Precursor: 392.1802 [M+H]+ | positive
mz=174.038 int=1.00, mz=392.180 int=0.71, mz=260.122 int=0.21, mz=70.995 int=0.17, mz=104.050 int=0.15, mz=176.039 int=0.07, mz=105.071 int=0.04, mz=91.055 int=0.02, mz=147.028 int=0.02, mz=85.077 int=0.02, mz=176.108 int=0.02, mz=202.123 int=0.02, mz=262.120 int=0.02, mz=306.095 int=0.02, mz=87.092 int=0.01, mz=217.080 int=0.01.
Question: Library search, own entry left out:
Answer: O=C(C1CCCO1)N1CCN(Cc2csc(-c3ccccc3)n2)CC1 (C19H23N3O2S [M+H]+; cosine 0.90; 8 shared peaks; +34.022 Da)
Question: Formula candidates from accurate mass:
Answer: C17H30ClF4NS (+1.4 ppm), C23H25N3OS (+2.8 ppm), C14H29Cl2F2N5O (+3.1 ppm); 95 CHNOPSFCl formulas within 10 ppm
Question: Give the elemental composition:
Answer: C23H25N3OS
Question: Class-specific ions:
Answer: 91.055 = benzyl/tropylium
Question: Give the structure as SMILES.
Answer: O=C(CCc1ccccc1)N1CCN(Cc2csc(-c3ccccc3)n2)CC1
Question: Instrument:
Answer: Bruker timsTOF Pro 2
Question: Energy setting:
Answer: 20/40/60 eV combined
Question: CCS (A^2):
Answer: 196.6
